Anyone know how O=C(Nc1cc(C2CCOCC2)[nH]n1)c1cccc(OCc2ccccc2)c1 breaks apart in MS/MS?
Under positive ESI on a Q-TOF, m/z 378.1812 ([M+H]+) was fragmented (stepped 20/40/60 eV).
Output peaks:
91.0546 47 "C7H7+", 121.0289 6 "C7H5O2+"
153.0704 2 "C12H9+", 155.0860 7 "C12H11+"
165.0704 7 "C13H9+", 183.0813 3 "C13H11O+"
211.0758 22 "C14H11O2+", 230.0930 4 "C12H12N3O2+"
241.1214 8, 269.1163 5
360.1709 17 "C22H22N3O2+", 378.1817 100 "C22H24N3O3+"
CCS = 201.8
